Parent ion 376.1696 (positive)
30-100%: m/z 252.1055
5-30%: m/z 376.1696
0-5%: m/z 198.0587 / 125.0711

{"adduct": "[M+H]+", "formula": "C19H25N3O3S", "smiles": "Cc1ccc(C)c(S(=O)(=O)N2CCCC(Oc3cc(C)nc(C)n3)C2)c1", "instrument": "Orbitrap ID-X", "collision_energy": "15% (normalized)"}
